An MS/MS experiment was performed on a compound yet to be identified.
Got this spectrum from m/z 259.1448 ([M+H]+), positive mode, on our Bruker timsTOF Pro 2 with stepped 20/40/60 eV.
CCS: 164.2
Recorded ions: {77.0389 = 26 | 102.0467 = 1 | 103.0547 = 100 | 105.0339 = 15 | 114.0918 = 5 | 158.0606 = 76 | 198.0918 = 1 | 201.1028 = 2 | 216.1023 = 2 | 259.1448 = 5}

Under [M+H]+, neutral M equals 259.1448 - 1.0073 = 258.1375 Da.
Exam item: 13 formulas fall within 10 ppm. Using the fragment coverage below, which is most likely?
C8H18N8S 0.0 ppm, 56%
C6H20FN6O2P +2.3 ppm, 88%
C15H18N2O2 +2.7 ppm, 100%
C8H15FN8O +8.7 ppm, 99%
Of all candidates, C15H18N2O2 explains the product ions best (+2.7 ppm, RDBE 8).
Peak-by-peak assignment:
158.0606 C10H8NO+, loss of C5H11NO
114.0918 C6H12NO+, loss of C9H7NO
77.0389 C6H5+, loss of C9H14N2O2; phenyl
Substructure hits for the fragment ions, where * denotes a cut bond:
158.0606 *Cc1ncc(-c2ccccc2)o1
114.0918 *CN(CCO)C1CC1
77.0389 *c1ccccc1
Identified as C1(N(CCO)Cc2ncc(-c3ccccc3)o2)CC1 (molecular formula C15H18N2O2).
